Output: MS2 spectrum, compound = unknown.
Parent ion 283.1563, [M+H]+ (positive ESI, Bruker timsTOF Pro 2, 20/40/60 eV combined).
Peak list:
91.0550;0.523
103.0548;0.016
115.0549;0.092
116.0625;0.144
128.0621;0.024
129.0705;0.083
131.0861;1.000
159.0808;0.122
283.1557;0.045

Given [M+H]+, one obtains M = 283.1563 - 1.0073 = 282.1490 Da.
Of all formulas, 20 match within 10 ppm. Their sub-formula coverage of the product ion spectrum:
C13H19FN4O2 -0.6 ppm, 100%
C14H23N2O2P -2.4 ppm, 100%
C16H18N4O +3.4 ppm, 100%
C13H22N4OS -8.5 ppm, 100%
Rather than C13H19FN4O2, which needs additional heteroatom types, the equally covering C16H18N4O is selected (+3.4 ppm, RDBE 10).
Diagnostic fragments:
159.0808 C11H11O+, loss of C5H8N4
131.0861 C10H11+, loss of C6H8N4O
129.0705 C10H9+, loss of C6H10N4O
116.0625 C9H8+, loss of C7H11N4O
115.0549 C9H7+, loss of C7H12N4O
91.0550 C7H7+, loss of C9H12N4O
Portions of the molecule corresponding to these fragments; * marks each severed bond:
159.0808 *C(=O)C1(c2ccccc2C)CC1
131.0861 *C1(c2ccccc2C)CC1
129.0705 *C1(c2ccccc2C)CC1
116.0625 *c1ccccc1C1(*)CC1
Note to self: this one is Cc1ccccc1C1(C(=O)N2CC(n3cncn3)C2)CC1, C16H18N4O.
Isomers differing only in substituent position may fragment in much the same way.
